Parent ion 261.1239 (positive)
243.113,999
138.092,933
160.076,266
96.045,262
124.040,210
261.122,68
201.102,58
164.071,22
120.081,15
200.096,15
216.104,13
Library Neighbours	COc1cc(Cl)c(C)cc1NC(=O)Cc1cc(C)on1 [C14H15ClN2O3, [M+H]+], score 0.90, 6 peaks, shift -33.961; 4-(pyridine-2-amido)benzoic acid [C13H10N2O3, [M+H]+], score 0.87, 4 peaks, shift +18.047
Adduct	[M+H]+
Formula	C14H16N2O3
Fragments	243.113 C14H15N2O2+; 160.076 C10H10NO+; 138.092 C8H12NO+
Rdbe	8
Groups	amide, phenol, benzene ring
Smiles	CCc1ccc(O)c(NC(=O)Cc2cc(C)on2)c1
Name	N-(5-ethyl-2-hydroxyphenyl)-2-(5-methyl-1,2-oxazol-3-yl)acetamide
Instrument	Bruker timsTOF Pro 2
Collision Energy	20 eV
Ccs	161.4
